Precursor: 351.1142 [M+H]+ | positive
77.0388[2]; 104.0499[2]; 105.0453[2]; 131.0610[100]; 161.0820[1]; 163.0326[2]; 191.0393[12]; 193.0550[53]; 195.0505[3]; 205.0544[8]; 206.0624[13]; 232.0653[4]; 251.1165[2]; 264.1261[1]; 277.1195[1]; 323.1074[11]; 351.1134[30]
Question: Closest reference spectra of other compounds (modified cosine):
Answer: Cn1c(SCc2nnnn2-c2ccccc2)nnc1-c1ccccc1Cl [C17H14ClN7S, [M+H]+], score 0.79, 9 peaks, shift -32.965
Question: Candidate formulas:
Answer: C16H14N8S (+2.0 ppm), C10H24FN2O6PS (-2.1 ppm), C10H21F3N4O2S2 (+3.2 ppm), C12H19F5N2O2S (-5.2 ppm); 105 CHNOPSFCl formulas within 10 ppm
Question: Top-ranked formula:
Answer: C16H14N8S
Question: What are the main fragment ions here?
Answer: 206.0624 C9H10N4S+; 193.0550 C8H9N4S+; 191.0393 C8H7N4S+
Question: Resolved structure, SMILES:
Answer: Cn1c(SCc2nnnn2-c2ccccc2)nnc1-c1ccncc1
Question: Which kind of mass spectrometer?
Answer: Bruker timsTOF Pro 2
Question: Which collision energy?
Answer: 20 eV
Question: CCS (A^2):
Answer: 187.1
